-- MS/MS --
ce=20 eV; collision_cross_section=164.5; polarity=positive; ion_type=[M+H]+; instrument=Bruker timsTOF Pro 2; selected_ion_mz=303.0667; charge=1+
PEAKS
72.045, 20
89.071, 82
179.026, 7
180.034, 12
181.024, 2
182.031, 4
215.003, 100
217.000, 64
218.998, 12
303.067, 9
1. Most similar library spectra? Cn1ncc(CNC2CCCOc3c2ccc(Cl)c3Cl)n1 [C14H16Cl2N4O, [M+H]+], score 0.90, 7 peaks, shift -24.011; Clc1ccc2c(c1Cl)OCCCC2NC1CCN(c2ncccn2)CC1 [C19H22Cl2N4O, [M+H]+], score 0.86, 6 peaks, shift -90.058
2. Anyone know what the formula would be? C13H16Cl2N2O2
3. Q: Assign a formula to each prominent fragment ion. 215.003 C10H9Cl2O+; 89.071 C3H9N2O+; 72.045 C3H6NO+
4. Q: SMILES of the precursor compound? CN(C)C(=O)NC1CCCOc2c1ccc(Cl)c2Cl
